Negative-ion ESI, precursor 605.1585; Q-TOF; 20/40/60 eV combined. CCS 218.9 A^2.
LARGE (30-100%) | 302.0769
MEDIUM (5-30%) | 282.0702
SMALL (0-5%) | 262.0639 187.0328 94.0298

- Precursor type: [2M-H]-
- Molecular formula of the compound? C12H12F3N3O3
- Rings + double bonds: 7
- Any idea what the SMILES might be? FC(F)(F)CN1CCC(NC(=O)c2cncc(O)c2)C1=O
